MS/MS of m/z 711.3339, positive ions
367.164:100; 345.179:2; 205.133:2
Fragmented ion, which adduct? [2M+Na]+. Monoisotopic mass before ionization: 344.1736. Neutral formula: C19H24N2O4. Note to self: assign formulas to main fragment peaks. 367.164 C19H24N2NaO4+. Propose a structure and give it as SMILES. Cc1cc(C)c(C(=O)NCCN(C(=O)c2oc(C)cc2C)C2CC2)o1. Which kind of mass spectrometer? Bruker timsTOF Pro 2. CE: 40 eV. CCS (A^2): 273.3.
